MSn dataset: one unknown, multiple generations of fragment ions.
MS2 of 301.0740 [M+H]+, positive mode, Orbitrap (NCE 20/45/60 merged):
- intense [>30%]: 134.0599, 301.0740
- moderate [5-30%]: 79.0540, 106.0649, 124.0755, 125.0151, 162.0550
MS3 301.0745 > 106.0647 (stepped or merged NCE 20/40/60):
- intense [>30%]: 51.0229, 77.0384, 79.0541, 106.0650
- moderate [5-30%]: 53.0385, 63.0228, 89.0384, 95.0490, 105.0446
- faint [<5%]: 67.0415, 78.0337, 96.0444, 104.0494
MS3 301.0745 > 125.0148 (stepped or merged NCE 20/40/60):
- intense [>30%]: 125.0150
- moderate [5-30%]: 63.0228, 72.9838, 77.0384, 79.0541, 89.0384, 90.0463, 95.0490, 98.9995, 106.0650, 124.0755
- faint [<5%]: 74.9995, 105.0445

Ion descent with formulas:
C16H14ClN2O2+ -(C9H6ClNO2)-> C7H8N+
C16H14ClN2O2+ -(C9H8N2O2)-> C7H6Cl+
- Formula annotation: C16H13ClN2O2
- What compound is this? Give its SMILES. c1(CNC(=O)c2cc3nc(C)ccc3o2)ccc(Cl)cc1
